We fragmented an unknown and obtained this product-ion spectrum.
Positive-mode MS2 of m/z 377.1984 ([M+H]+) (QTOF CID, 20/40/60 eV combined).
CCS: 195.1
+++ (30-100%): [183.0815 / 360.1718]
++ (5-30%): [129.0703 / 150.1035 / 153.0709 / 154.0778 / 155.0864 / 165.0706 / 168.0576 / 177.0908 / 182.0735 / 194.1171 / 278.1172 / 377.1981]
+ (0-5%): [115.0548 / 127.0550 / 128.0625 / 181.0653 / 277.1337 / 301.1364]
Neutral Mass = 376.1899
Fragments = 360.1718 C22H22N3O2+, 183.0815 C13H11O+, 165.0706 C13H9+, 155.0864 C12H11+, 154.0778 C12H10+, 153.0709 C12H9+, 150.1035 C8H12N3+, 129.0703 C10H9+
Formula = C22H24N4O2
Smiles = Cn1cc(C2NC(=O)CCC2NCc2cccc(Oc3ccccc3)c2)cn1
